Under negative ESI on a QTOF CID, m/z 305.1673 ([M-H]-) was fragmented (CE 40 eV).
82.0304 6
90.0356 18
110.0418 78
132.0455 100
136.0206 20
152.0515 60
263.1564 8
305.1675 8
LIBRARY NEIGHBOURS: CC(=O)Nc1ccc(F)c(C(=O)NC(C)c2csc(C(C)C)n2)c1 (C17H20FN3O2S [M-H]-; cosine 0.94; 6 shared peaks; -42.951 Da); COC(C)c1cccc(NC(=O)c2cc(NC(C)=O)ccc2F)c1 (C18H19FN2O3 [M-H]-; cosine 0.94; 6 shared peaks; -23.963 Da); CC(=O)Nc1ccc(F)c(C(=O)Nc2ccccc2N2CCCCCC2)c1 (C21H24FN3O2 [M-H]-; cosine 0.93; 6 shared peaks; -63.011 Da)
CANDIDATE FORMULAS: C17H23FN2O2 (+0.7 ppm), C10H23FN8S (-1.5 ppm), C15H28FO3P (-4.7 ppm), C12H23F5N2O (+5.0 ppm), C10H20F2N8O (+5.8 ppm); 17 CHNOPSFCl formulas within 10 ppm
FORMULA: C17H23FN2O2
FRAGMENTS: 263.1564 C15H20FN2O-, 152.0515 C8H7FNO-, 136.0206 C7H3FNO-, 132.0455 C8H6NO-, 110.0418 C6H5FN-, 82.0304 C4H4NO-
SMILES: CC(=O)Nc1ccc(F)c(C(=O)NCCCC2CCCC2)c1
